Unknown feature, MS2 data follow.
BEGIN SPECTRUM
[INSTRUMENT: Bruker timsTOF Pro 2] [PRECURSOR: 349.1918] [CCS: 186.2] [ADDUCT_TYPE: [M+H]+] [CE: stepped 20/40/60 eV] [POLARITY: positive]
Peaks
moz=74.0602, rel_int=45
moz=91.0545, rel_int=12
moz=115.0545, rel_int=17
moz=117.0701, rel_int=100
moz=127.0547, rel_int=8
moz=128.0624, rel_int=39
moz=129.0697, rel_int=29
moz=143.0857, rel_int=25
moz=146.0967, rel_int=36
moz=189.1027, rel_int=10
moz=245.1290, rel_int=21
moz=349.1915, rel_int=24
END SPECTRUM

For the [M+H]+ case the neutral comes to 349.1918 - 1.0073 = 348.1845 Da.
Got 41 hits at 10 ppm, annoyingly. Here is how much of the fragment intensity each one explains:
C19H25FN2O3 -1.1 ppm, 100%
C22H24N2O2 +2.1 ppm, 100%
C15H21FN8O +6.6 ppm, 94%
C19H28N2O2S -7.5 ppm, 100%
Rather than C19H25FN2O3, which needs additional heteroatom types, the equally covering C22H24N2O2 is selected (+2.1 ppm, RDBE 12).
MS2 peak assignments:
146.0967 C10H12N+, loss of C12H13NO2
129.0697 C10H9+, loss of C12H16N2O2
128.0624 C10H8+, loss of C12H17N2O2
117.0701 C9H9+, loss of C13H16N2O2
74.0602 C3H8NO+, loss of C19H17NO
Substructure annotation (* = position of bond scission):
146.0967 *NC1C2Cc3ccccc3C21
129.0697 *C1C2Cc3ccccc3C12
128.0624 *C1C2Cc3ccccc3C12
117.0701 *C1Cc2ccccc2C1*
Assigned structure O=C(NC1CCOC(c2ccccc2)C1)NC1C2Cc3ccccc3C21; molecular formula C22H24N2O2.
